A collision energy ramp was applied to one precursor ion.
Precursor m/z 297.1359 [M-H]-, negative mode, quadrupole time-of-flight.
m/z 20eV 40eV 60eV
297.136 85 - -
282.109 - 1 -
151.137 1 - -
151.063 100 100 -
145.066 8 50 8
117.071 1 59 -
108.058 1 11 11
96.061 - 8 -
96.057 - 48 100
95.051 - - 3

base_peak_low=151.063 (C6H7N4O-); base_peak_high=96.057 (C4H6N3-)
{"formula": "C16H18N4O2", "smiles": "Cc1nc(CCNC(=O)c2oc3c(C)cccc3c2C)n[nH]1"}
